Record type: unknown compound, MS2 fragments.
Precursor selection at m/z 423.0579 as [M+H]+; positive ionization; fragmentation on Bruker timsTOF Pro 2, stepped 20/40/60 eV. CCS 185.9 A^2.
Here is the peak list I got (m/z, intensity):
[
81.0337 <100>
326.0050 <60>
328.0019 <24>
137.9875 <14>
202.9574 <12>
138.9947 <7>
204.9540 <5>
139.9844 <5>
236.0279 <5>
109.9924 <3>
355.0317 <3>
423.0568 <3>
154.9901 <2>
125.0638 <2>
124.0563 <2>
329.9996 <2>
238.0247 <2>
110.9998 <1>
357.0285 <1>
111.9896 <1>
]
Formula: C19H16ClFN2O4S
Smiles: CN(c1ccc(F)cc1)S(=O)(=O)c1ccc(Cl)c(C(=O)NCc2ccco2)c1
